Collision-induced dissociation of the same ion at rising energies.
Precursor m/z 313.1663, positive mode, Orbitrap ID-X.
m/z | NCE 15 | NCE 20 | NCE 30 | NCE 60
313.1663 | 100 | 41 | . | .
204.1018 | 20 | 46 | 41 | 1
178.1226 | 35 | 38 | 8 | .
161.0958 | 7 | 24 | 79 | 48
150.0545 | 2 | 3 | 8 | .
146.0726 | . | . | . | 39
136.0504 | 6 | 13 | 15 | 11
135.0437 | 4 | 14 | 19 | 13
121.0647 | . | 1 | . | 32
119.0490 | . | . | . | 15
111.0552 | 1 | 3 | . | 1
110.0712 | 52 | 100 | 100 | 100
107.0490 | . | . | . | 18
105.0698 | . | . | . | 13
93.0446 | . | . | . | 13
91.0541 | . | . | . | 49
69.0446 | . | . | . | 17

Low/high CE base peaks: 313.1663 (C17H21N4O2+) / 110.0712 (C5H8N3+).
Q: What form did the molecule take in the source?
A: [M+H]+
Q: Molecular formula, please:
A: C17H20N4O2
Q: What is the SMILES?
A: COc1ccc(C2CCCN2C(=O)Nc2ccnc(C)n2)cc1
